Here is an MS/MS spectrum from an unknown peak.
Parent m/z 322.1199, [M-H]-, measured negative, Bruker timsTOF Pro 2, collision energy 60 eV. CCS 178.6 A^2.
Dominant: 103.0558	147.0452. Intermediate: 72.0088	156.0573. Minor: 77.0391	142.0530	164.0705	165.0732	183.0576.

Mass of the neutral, [M-H]- basis: 322.1199 + 1.0073 = 323.1272 Da
Even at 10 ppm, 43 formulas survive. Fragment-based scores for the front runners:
C18H17N3O3 +0.6 ppm, 100%
C11H17N9OS -1.5 ppm, 100%
C14H13N9O +8.9 ppm, 100%
Product-ion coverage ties C18H17N3O3 with C14H13N9O; formula assigned as C18H17N3O3 (+0.6 ppm, RDBE 12).
Explained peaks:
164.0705 C9H10NO2-, loss of C9H6N2O
156.0573 C9H6N3-, loss of C9H10O3
147.0452 C9H7O2-, loss of C9H9N3O
103.0558 C8H7-, loss of C10H9N3O3
77.0391 C6H5-, loss of C12H11N3O3
72.0088 C2H2NO2-, loss of C16H14N2O
Explained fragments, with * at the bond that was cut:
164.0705 *NC(Cc1ccccc1)C(=O)O
147.0452 *C(Cc1ccccc1)C(=O)O
103.0558 *C(*)Cc1ccccc1
77.0391 *c1ccccc1
The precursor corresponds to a C18H17N3O3 species with structure O=C(Cc1cn2ccccc2n1)NC(Cc1ccccc1)C(=O)O.
